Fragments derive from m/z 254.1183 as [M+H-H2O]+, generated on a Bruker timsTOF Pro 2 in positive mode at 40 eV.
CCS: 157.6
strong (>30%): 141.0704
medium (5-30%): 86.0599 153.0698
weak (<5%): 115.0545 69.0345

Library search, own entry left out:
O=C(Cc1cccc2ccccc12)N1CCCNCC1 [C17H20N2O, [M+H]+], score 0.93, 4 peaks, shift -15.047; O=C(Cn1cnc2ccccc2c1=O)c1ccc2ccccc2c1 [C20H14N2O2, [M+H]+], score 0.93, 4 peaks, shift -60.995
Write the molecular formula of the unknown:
C16H17NO3
Structure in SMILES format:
CC(CNC(=O)Cc1cccc2ccccc12)C(=O)O
